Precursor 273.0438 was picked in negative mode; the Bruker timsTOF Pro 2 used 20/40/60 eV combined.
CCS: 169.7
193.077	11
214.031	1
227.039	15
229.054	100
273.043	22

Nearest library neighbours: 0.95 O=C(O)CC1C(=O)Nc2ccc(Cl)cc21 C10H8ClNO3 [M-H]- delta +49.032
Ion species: [M-H]-
So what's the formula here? C14H11ClN2O2
Assigned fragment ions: 229.054 C13H10ClN2-, 227.039 C13H8ClN2-, 193.077 C13H9N2-
List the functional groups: carboxylic acid; benzene ring; aryl chloride
Putative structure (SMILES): CC(=Cc1ccc(C(=O)O)cc1Cl)c1cnccn1
What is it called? 3-chloro-4-[2-(pyrazin-2-yl)prop-1-en-1-yl]benzoic acid
